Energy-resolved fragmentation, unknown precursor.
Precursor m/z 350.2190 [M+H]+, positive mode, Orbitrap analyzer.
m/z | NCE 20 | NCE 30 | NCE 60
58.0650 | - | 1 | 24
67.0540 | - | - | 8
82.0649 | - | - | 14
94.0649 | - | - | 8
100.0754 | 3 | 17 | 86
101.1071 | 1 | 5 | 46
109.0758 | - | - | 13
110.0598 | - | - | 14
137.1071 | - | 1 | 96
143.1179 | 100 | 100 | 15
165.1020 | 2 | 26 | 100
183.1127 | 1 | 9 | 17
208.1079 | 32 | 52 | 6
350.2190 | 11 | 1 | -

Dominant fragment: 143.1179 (C7H15N2O+) at low energy, 165.1020 (C9H13N2O+) at high energy.
- Give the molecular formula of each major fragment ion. 208.1079 C10H14N3O2+; 183.1127 C9H15N2O2+; 165.1020 C9H13N2O+; 143.1179 C7H15N2O+; 137.1071 C8H13N2+; 110.0598 C6H8NO+; 109.0758 C6H9N2+; 101.1071 C5H13N2+
- Composition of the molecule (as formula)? C17H27N5O3
- Write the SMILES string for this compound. N(Cc1c(CC)c(CC)n[nH]c1=O)C(=O)N1CCCN(C(C)=O)CC1
